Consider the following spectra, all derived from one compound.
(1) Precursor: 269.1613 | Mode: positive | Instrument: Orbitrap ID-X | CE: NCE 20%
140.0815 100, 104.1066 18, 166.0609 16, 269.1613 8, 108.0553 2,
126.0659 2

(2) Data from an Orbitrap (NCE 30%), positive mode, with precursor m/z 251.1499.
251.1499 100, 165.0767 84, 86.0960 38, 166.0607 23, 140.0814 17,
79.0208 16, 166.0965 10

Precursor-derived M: 268.1540 from 269.1613 as [M+H]+; 268.1532 from 251.1499 as [M+H-H2O]+.
1. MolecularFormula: C12H20N4O3
2. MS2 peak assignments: from the [M+H]+ precursor, 166.0609 C7H8N3O2+; 140.0815 C6H10N3O+; 104.1066 C5H14NO+
3. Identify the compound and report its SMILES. COCc1ccnc(NC(=O)NC(CO)C(C)C)n1
